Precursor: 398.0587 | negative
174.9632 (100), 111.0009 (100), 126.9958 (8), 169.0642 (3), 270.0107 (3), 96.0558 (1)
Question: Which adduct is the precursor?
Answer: [M-H]-
Question: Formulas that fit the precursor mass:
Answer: C16H18ClN3O5S (+1.0 ppm), C15H7F2N9O3 (+5.0 ppm), C14H21Cl2FN3O3P (-5.5 ppm), C11H22Cl2F2N3O4P (-8.3 ppm); 206 CHNOPSFCl formulas within 10 ppm
Question: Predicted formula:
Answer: C16H18ClN3O5S
Question: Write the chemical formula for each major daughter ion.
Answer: 174.9632 C6H4ClO2S-, 126.9958 C6H4ClO-, 111.0009 C6H4Cl-
Question: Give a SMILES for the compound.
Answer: Cc1c(NS(=O)(=O)c2ccc(C(=O)O)cc2Cl)cnn1C1CCOCC1
Question: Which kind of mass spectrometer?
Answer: Bruker timsTOF Pro 2
Question: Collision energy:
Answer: 60 eV
Question: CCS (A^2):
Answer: 183.5
